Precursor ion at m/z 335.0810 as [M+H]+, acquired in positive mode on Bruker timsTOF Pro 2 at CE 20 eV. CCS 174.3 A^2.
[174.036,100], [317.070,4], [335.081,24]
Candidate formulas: C14H14N4O4S (+0.4 ppm), C17H10F4N2O (+2.4 ppm), C16H15ClN2O4 (+5.1 ppm); 98 CHNOPSFCl formulas within 10 ppm. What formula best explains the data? C17H10F4N2O. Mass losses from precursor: H2O (water) to 317.070. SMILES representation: O=C(Nc1ccc(C(F)(F)F)cc1)c1cc(F)cc2cccnc12.
